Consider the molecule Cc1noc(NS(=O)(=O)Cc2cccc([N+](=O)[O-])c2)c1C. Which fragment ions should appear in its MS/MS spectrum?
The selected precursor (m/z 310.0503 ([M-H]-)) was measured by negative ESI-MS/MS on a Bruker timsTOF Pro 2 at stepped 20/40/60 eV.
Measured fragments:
- Strong, 30-100%: 283.0391; 310.0507 [C12H12N3O5S-]
- Medium, 5-30%: 110.0482 [C5H6N2O-]; 136.0404 [C7H6NO2-]; 215.0128 [C7H7N2O4S-]
- Weak, 0-5%: 109.0404 [C5H5N2O-]; 231.0773; 295.0257 [C11H9N3O5S-]
